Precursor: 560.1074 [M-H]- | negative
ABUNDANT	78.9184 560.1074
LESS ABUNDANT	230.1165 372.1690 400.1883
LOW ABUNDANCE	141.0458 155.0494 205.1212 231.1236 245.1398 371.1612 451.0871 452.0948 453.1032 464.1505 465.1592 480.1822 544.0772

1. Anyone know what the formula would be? C23H28BrN7O3S
2. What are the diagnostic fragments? 78.9184 = bromide
3. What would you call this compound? ALK inhibitor 1
4. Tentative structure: CNS(=O)(=O)c1ccccc1Nc1nc(Nc2ccc(N3CCN(C)CC3)cc2OC)ncc1Br
5. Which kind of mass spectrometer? Orbitrap ID-X
6. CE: stepped or merged NCE 20/45/60
